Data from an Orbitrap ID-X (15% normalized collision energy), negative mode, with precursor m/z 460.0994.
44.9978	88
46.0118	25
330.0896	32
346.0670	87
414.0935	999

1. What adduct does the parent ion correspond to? [M+HCOO]-
2. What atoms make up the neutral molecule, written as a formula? C22H22ClNO3S
3. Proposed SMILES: O=C(NCC(O)(c1ccsc1)c1ccco1)C1(c2ccc(Cl)cc2)CCCC1
